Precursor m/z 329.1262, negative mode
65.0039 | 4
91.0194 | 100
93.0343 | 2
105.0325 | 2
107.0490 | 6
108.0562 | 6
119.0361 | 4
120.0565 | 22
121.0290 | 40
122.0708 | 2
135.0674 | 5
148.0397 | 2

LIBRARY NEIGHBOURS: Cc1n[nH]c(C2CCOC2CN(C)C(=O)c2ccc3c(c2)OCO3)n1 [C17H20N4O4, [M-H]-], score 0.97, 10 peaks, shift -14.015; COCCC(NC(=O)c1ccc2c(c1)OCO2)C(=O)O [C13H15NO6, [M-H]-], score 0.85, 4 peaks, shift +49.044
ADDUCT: [M-H]-
CANDIDATE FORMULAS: C11H21F3N4O2S (-0.8 ppm), C16H18N4O4 (+2.0 ppm), C19H17F3N2 (-2.7 ppm), C15H21F2N2O2P (+7.9 ppm), C13H22N4O4S (-8.2 ppm); 55 CHNOPSFCl formulas within 10 ppm
FORMULA: C16H18N4O4
PRECURSOR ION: C16H17N4O4-
SMILES: CN(CC1OCCC1c1ncn[nH]1)C(=O)c1ccc2c(c1)OCO2
INSTRUMENT: Bruker timsTOF Pro 2
COLLISION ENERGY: 60 eV
CCS: 172.3
